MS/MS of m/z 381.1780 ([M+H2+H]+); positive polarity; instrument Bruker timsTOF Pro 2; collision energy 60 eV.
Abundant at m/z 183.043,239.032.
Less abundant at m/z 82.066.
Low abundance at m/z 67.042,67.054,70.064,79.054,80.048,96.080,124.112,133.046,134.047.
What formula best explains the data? C20H21F3N2O2
Structure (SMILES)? O=C(NC1CCN(C2CC2)CC1)c1ccc(-c2cccc(C(F)(F)F)c2)o1
Which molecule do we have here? N-(1-cyclopropylpiperidin-4-yl)-5-[3-(trifluoromethyl)phenyl]furan-2-carboxamide
